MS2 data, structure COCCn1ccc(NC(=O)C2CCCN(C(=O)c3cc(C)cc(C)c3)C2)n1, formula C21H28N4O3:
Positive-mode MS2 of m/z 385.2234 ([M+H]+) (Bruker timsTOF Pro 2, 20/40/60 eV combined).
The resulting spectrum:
strong (>30%): 105.0705 [C8H9+] 133.0654 [C9H9O+] 244.1342 [C15H18NO2+] 385.2242 [C21H29N4O3+]
medium (5-30%): 79.0550 [C6H7+]
weak (<5%): 77.0394 [C6H5+] 103.0548 [C8H7+] 216.1390 [C14H18NO+] 235.1561 [C12H19N4O+] 256.1450
